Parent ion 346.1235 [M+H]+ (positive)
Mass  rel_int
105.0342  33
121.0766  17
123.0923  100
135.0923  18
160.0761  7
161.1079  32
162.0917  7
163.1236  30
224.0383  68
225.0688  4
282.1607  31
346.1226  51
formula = C17H19N3O3S
fragments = 224.0383 C10H10NO3S+, 123.0923 C7H11N2+, 105.0342 C7H5O+
groups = amide, sulfonamide, benzene ring, pyridine
smiles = CN(Cc1ccccn1)S(=O)(=O)C1CN(C(=O)c2ccccc2)C1
name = 1-benzoyl-N-methyl-N-[(pyridin-2-yl)methyl]azetidine-3-sulfonamide
instrument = Bruker timsTOF Pro 2
collision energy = 20 eV
